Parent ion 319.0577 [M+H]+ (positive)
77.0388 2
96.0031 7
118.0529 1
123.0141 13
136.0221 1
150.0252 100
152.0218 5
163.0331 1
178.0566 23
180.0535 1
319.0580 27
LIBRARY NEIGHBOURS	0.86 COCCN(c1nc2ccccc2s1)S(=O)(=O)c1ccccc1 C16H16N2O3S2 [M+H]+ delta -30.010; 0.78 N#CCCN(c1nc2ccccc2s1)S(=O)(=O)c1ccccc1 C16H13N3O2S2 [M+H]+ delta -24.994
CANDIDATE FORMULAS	C14H14Cl2F2N2 (+0.7 ppm), C15H14N2O2S2 (+2.4 ppm), C14H16ClFO3S (+3.6 ppm), C11H11F5O5 (-7.0 ppm), C9H14ClF3N4OS (-7.8 ppm); 88 CHNOPSFCl formulas within 10 ppm
FORMULA	C15H14N2O2S2
FRAGMENTS	178.0566 C9H10N2S+; 150.0252 C7H6N2S+; 123.0141 C6H5NS+; 96.0031 C5H4S+
GROUPS	sulfonamide, benzene ring, thiazole
SMILES	CCN(c1nc2ccccc2s1)S(=O)(=O)c1ccccc1
INSTRUMENT	Bruker timsTOF Pro 2
COLLISION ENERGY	stepped 20/40/60 eV
CCS	167.7
